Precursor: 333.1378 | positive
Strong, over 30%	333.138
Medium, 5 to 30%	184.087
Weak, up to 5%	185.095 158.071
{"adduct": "[M+H]+", "neutral_mass": "332.1307", "candidate_formulas": "C16H20N4O2S (-0.5 ppm), C11H24O11 (-4.0 ppm), C17H21N2O3P (+4.6 ppm); 32 CHNOPSFCl formulas within 5 ppm", "formula": "C16H20N4O2S", "fragments": "185.095 C11H11N3+, 184.087 C11H10N3+", "groups": "sulfonamide, benzene ring", "smiles": "CN(CC1CN(c2cnc3ccccc3n2)C1)S(=O)(=O)C1CC1", "instrument": "Orbitrap ID-X", "collision_energy": "NCE 20"}
